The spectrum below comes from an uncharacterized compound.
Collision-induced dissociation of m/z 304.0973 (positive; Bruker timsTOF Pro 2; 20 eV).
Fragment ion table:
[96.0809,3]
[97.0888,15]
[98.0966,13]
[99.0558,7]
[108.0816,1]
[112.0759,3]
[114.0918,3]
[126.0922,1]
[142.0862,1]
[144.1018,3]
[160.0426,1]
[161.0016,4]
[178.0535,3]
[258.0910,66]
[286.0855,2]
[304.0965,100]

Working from [M+H]+: M = 304.0973 - 1.0073 = 303.0900 Da.
51 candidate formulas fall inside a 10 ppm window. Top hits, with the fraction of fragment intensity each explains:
C10H15FN5O3P +1.2 ppm, 94%
C11H17N3O5S +3.7 ppm, 98%
C9H19F2N3O2S2 +4.4 ppm, 96%
C13H14N5O2P +5.0 ppm, 98%
Spectrum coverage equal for C11H17N3O5S and C13H14N5O2P. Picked C11H17N3O5S, +3.7 ppm, RDBE 5.
Interpreting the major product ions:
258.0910 C10H16N3O3S+, loss of formic acid (or H2O + CO) (CH2O2)
161.0016 C4H5N2O3S+, loss of C7H13NO2
99.0558 C4H7N2O+, loss of C7H11NO4S
98.0966 C6H12N+, loss of C5H6N2O5S
97.0888 C6H11N+, loss of C5H7N2O5S
Candidate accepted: CCC1(C(=O)O)CCCN1S(=O)(=O)c1c(N)noc1C, C11H17N3O5S.
